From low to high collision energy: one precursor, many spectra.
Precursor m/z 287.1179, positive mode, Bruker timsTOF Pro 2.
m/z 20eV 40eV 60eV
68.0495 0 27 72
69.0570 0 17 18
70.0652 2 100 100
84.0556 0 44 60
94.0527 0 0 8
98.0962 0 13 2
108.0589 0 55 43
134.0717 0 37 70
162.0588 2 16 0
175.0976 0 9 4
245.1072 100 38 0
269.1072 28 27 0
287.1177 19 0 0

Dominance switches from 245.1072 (C9H17N4O2S+) to 70.0652 (C4H8N+) across the collision energy range.
ADDUCT: [M+H]+
FRAGMENTS: 269.1072 C11H17N4O2S+; 245.1072 C9H17N4O2S+; 162.0588 C6H12NO2S+; 134.0717 C7H8N3+; 84.0556 C3H6N3+; 70.0652 C4H8N+; 69.0570 C4H7N+; 68.0495 C4H6N+
FORMULA: C11H18N4O3S
SMILES: CCS(=O)(=O)N1CCC(n2ccc(NC(C)=O)n2)C1
NAME: N-{1-[1-(ethanesulfonyl)pyrrolidin-3-yl]-1H-pyrazol-3-yl}acetamide
